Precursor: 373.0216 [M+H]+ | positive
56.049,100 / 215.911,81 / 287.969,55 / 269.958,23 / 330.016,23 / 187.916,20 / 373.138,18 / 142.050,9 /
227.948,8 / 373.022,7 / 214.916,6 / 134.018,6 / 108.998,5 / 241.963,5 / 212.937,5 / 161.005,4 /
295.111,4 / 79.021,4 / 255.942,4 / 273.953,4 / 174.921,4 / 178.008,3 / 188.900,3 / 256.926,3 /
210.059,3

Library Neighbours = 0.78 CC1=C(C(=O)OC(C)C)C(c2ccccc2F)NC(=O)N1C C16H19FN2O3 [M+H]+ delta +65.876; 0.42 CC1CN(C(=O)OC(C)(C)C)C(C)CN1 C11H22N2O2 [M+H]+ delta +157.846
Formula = C14H17BrN2O3S
Fragments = 330.016 C13H17BrNO2S+; 287.969 C10H11BrNO2S+; 269.958 C10H9BrNOS+; 227.948 C8H7BrNS+; 215.911 C6H3BrNOS+; 187.916 C5H3BrNS+; 142.050 C6H8NO3+; 108.998 C5H3NS+
Smiles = CC1=C(C(=O)OC(C)C)C(c2ccc(Br)s2)NC(=O)N1C
Instrument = Orbitrap ID-X
Collision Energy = merged NCE 20/30/60
